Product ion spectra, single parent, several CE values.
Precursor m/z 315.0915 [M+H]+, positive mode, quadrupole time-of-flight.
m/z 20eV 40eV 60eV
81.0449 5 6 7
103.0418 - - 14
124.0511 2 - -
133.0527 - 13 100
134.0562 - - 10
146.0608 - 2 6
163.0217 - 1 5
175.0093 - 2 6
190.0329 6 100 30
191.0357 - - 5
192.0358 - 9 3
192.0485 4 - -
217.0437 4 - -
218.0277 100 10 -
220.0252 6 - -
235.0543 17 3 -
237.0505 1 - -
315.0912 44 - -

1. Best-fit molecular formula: C15H14N4O2S
2. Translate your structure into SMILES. COc1ccc(-c2ncc(C(=O)NCc3ncc[nH]3)s2)cc1
